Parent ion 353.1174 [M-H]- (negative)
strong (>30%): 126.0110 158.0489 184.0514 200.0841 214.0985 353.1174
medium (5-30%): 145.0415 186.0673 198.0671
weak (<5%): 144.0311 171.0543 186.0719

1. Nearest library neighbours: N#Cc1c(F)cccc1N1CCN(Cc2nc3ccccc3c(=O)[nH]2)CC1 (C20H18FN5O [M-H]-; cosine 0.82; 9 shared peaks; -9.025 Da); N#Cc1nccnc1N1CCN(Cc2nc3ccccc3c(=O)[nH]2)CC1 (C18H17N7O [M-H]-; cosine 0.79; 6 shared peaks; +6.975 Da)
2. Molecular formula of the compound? C19H19ClN4O
3. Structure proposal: O=c1[nH]c(CN2CCN(c3cccc(Cl)c3)CC2)nc2ccccc12
4. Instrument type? Bruker timsTOF Pro 2
5. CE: 40 eV
6. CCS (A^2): 192.4
